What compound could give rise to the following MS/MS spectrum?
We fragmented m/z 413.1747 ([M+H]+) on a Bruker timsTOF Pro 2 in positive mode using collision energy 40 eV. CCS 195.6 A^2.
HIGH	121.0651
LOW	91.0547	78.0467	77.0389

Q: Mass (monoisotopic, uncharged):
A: 412.1666
Q: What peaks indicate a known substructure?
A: 121.0651 = methoxybenzyl, 77.0389 = phenyl
Q: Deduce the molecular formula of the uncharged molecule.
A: C22H25ClN4O2
Q: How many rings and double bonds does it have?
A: 12
Q: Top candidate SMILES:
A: COc1ccc(CN2CCCN(Cc3cc(=O)n4cc(Cl)ccc4n3)CC2)cc1
